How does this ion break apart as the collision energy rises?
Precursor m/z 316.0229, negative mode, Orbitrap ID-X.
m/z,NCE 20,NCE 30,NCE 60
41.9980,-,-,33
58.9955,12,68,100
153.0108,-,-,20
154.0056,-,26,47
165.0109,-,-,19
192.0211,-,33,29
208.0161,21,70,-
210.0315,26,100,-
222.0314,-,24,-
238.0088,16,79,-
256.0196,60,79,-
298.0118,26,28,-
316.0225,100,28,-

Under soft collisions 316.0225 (C13H15ClNO2S2-) leads; under hard collisions 58.9955 (C2H3S-) leads.
Adduct	[M-H]-
Formula	C13H16ClNO2S2
Smiles	O=C(NCC1(O)CSCCSC1)c1cccc(Cl)c1
Name	3-Chloro-N-[(6-hydroxy-1,4-dithiepan-6-yl)methyl]benzamide
